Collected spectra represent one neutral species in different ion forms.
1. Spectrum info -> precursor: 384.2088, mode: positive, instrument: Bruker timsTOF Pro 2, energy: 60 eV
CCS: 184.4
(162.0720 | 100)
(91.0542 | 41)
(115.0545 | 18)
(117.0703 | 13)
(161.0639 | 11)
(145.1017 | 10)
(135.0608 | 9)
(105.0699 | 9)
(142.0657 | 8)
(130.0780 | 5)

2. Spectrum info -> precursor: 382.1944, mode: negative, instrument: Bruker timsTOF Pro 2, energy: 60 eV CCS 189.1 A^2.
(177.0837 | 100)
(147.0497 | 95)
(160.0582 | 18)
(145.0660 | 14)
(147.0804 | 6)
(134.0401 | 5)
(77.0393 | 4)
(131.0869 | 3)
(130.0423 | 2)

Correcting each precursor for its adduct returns 383.2015 from 384.2088 as [M+H]+; 383.2017 from 382.1944 as [M-H]-.
{"formula": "C22H26FN3O2", "fragments": "from the [M-H]- precursor, 177.0837 C10H10FN2-; 160.0582 C10H7FN-; 147.0804 C10H11O-; 147.0497 C9H6FN-; 145.0660 C10H9O-", "smiles": "CC(CO)(CNC(=O)NCCc1c[nH]c2ccc(F)cc12)Cc1ccccc1"}
